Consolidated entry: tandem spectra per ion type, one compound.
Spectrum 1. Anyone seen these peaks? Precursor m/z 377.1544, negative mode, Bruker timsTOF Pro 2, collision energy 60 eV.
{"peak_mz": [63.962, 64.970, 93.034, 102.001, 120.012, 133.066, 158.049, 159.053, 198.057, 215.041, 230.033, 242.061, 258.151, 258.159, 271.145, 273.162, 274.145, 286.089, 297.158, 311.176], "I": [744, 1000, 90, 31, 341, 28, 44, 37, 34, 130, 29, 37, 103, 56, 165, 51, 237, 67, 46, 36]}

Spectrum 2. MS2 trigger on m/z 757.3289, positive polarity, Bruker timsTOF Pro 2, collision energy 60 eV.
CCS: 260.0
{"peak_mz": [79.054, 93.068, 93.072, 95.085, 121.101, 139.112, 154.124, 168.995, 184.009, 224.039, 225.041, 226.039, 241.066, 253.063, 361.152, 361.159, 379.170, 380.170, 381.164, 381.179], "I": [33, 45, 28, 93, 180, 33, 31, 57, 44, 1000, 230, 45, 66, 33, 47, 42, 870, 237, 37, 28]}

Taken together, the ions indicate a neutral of 378.1617 from 377.1544 as [M-H]-, 378.1608 from 757.3289 as [2M+H]+.
Formula	C19H26N2O4S
Fragments	from the [2M+H]+ precursor, 224.039 C10H10NO3S+; 168.995 C7H5O3S+; 121.101 C9H13+; 95.085 C7H11+; 93.068 C7H9+
Smiles	C=CCNS(=O)(=O)c1cccc(C(=O)N2CCC(C3CCCO3)CC2)c1
